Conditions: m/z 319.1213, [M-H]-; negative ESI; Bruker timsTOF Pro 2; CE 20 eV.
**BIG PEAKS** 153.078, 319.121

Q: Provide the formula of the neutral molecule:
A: C15H17FN4O3
Q: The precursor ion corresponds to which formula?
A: C15H16FN4O3-
Q: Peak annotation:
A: 153.078 C6H9N4O-
Q: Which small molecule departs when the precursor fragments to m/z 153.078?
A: C9H7FO2
Q: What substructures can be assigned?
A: amide, methoxy, benzene ring, aryl fluoride
Q: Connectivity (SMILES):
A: COc1ccc(F)cc1CC(=O)NC1CCOC1c1ncn[nH]1
